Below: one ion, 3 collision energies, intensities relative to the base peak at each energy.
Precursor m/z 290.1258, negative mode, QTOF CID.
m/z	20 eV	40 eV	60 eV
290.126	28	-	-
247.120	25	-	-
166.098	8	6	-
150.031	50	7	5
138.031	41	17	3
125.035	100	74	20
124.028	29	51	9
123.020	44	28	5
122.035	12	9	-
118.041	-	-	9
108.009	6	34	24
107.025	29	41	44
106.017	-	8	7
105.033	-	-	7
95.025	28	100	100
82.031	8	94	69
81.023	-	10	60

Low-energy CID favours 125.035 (C5H5N2O2-), whereas high-energy CID favours 95.025 (C4H3N2O-).
Question: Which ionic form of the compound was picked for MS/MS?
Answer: [M-H]-
Question: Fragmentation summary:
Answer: 247.120 C12H15N4O2-, 150.031 C6H4N3O2-, 138.031 C5H4N3O2-, 125.035 C5H5N2O2-, 123.020 C5H3N2O2-, 122.035 C5H4N3O-, 108.009 C5H2NO2-, 107.025 C5H3N2O-
Question: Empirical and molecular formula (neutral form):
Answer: C13H17N5O3
Question: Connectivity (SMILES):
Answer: CC(C)CCc1noc(Cn2nc(C(N)=O)ccc2=O)n1
